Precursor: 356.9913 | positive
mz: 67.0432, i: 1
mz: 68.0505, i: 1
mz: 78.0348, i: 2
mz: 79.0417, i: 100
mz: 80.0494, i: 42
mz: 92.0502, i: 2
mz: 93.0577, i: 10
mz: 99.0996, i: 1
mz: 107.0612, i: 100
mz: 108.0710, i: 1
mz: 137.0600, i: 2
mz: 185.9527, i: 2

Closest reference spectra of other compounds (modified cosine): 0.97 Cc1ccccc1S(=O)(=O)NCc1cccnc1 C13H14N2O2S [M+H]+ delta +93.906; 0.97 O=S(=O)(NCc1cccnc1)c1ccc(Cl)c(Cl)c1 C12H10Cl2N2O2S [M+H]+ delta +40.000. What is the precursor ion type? [M+H]+. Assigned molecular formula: C13H13BrN2O3S. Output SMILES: COc1cc(S(=O)(=O)NCc2cccnc2)ccc1Br. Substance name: 4-bromo-3-methoxy-N-[(pyridin-3-yl)methyl]benzene-1-sulfonamide. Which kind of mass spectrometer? Bruker timsTOF Pro 2. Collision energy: 60 eV. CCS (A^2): 176.6.
